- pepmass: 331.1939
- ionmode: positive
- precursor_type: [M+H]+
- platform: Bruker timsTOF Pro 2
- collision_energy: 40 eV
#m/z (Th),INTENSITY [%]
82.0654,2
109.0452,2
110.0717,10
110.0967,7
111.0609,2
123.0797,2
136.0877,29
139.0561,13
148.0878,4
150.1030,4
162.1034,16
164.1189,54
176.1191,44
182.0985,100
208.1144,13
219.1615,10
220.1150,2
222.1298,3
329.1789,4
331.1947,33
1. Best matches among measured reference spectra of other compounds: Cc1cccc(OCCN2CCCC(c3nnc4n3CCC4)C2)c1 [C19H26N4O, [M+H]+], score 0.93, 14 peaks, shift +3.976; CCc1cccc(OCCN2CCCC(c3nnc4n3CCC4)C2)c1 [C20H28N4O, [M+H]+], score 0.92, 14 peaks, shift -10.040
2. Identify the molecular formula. C18H23FN4O
3. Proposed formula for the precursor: C18H24FN4O+
4. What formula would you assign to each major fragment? 222.1298 C13H17FNO+; 208.1144 C12H15FNO+; 182.0985 C10H13FNO+; 150.1030 C8H12N3+; 139.0561 C8H8FO+; 110.0967 C7H12N+; 110.0717 C5H8N3+
5. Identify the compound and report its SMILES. Fc1cccc(OCCN2CCCC(c3nnc4n3CCC4)C2)c1
